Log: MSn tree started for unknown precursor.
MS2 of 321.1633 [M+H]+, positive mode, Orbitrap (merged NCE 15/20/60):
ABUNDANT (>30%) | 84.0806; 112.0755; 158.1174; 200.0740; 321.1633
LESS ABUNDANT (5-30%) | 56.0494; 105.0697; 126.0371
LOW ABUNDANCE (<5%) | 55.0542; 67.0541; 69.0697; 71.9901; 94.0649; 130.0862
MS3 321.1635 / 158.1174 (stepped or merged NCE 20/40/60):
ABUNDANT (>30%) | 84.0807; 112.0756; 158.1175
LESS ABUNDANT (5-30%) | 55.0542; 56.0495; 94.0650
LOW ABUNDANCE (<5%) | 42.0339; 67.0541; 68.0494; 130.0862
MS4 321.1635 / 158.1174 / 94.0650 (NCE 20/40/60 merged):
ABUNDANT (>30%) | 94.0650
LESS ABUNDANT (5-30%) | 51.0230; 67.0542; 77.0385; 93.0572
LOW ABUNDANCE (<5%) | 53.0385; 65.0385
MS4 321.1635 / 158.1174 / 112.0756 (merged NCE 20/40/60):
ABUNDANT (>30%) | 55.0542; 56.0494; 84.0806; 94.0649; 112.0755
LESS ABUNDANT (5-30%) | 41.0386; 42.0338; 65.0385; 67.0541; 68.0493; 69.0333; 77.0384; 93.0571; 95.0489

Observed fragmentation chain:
C17H25N2O2S+, minus C9H9NS gives C8H16NO2+, minus C2H8O2 gives C6H8N+
C17H25N2O2S+, minus C9H9NS gives C8H16NO2+, minus C2H6O gives C6H10NO+
Anyone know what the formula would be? C17H24N2O2S. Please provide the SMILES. CCOC(=O)C1CCN(C(=S)NCCc2ccccc2)CC1.
